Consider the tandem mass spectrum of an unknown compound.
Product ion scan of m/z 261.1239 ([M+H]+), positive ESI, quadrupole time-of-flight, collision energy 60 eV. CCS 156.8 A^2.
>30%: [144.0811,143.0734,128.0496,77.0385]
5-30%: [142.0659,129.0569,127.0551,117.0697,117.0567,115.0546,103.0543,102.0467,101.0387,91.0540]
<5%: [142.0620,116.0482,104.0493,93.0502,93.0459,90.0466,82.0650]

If [M+H]+ is correct, the neutral compound is 261.1239 - 1.0073 = 260.1166 Da.
Formula: C14H16N2O3, +2.0 ppm, RDBE 8 (one of 18 candidates at 10 ppm).
Working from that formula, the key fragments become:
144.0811 C10H10N+, loss of C4H7NO3
143.0734 C10H9N+, loss of C4H8NO3
129.0569 C9H7N+, loss of C5H10NO3
128.0496 C9H6N+, loss of C5H11NO3
127.0551 C10H7+, loss of C4H10N2O3
115.0546 C9H7+, loss of C5H10N2O3
77.0385 C6H5+, loss of C8H12N2O3; phenyl
Conclusion: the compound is c12ccccc1c(CC(=O)NC(C)C(=O)O)cn2C, formula C14H16N2O3.
